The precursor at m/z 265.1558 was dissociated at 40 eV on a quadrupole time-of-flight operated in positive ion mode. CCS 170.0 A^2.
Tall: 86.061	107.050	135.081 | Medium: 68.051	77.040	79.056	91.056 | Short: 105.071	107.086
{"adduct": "[M+H]+", "neutral_mass": "264.1474", "precursor_ion": "C14H21N2O3+", "fragments": "135.081 C9H11O+, 107.050 C7H7O+, 91.056 C7H7+, 86.061 C4H8NO+, 79.056 C6H7+, 77.040 C6H5+, 68.051 C4H6N+", "diagnostic_ions": "91.056 = benzyl/tropylium, 77.040 = phenyl", "formula": "C14H20N2O3", "rdbe": "6", "groups": "amide; alcohol; secondary amine; benzene ring; pyrrolidine", "name": "N-[(3-ethoxyphenyl)methyl]-4-hydroxypyrrolidine-2-carboxamide", "smiles": "CCOc1cccc(CNC(=O)C2CC(O)CN2)c1"}
